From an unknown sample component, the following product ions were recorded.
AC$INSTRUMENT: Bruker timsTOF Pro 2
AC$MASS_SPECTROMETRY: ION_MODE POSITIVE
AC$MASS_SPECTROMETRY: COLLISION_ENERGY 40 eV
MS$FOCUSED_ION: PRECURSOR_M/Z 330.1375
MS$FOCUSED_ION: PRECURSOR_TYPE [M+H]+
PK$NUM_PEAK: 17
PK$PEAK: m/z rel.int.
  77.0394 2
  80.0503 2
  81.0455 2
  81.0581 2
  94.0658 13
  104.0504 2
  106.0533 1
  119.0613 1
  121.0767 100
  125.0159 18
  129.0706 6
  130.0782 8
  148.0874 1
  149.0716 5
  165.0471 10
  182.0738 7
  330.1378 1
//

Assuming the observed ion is [M+H]+, M is 330.1375 - 1.0073 = 329.1302 Da.
Entry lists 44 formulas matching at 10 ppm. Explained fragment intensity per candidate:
C13H17F2N5O3 +0.8 ppm, 100%
C18H20ClN3O +2.2 ppm, 100%
C16H19N5OS -2.5 ppm, 100%
C17H20N3O2P +2.8 ppm, 100%
C16H16FN5O2 +4.3 ppm, 100%
Coverage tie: C18H20ClN3O and C13H17F2N5O3. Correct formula C18H20ClN3O, mass error +2.2 ppm, RDBE 10.
Main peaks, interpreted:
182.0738 C10H13ClN+, loss of C8H8N2O
165.0471 C10H10Cl+, loss of C8H11N3O
149.0716 C8H9N2O+, loss of C10H12ClN
130.0782 C10H10+, loss of C8H11ClN3O
129.0706 C10H9+, loss of C8H12ClN3O
125.0159 C7H6Cl+, loss of C11H15N3O; chlorobenzyl
121.0767 C7H9N2+, loss of C11H12ClNO
94.0658 C6H8N+, loss of C12H13ClN2O
Proposed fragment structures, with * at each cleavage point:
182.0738 *N1CC(Cc2ccccc2Cl)C1
165.0471 *CC(C*)Cc1ccccc1Cl
149.0716 *C(=O)C1CCc2[nH]ncc2C1
125.0159 *Cc1ccccc1Cl
Structure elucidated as C1c2cn[nH]c2CCC1C(=O)N1CC(Cc2ccccc2Cl)C1; its formula is C18H20ClN3O.
